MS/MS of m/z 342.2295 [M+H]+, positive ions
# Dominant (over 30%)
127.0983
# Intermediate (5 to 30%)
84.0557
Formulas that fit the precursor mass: C19H27N5O (+1.9 ppm), C15H32FNO6 (+2.5 ppm), C17H32N3O2P (-2.9 ppm), C18H32ClN3O (-3.4 ppm), C12H32N5O4P (+8.9 ppm); 18 CHNOPSFCl formulas within 10 ppm
What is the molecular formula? C19H27N5O
What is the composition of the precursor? C19H28N5O+
Major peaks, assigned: 127.0983 C5H11N4+; 84.0557 C3H6N3+
What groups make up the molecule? urea; benzene ring
Enter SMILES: CN(Cc1ncnn1C)C(=O)NCC1CCC(c2ccccc2)CC1
State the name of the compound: 3-methyl-3-[(1-methyl-1H-1,2,4-triazol-5-yl)methyl]-1-[(4-phenylcyclohexyl)methyl]urea
Instrument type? Bruker timsTOF Pro 2
CE: 20 eV
Collision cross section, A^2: 183.8
